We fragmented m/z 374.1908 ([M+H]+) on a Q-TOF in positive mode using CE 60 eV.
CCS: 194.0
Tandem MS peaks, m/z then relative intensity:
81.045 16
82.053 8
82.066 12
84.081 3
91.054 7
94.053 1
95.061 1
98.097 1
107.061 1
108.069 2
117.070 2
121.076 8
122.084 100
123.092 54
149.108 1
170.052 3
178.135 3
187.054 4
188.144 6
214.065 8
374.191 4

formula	C20H27N3O2S
name	1-{5H,6H,7H,8H-imidazo[1,2-a]pyridine-2-sulfonyl}-4-(2-phenylethyl)piperidine
smiles	O=S(=O)(c1cn2c(n1)CCCC2)N1CCC(CCc2ccccc2)CC1
